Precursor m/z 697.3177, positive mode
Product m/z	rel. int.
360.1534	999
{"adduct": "[2M+Na]+", "formula": "C16H23N3O5", "precursor_ion": "C32H46N6NaO10+", "fragments": "360.1534 C16H23N3NaO5+", "instrument": "Bruker timsTOF Pro 2", "collision_energy": "20 eV", "ccs": "250.8"}
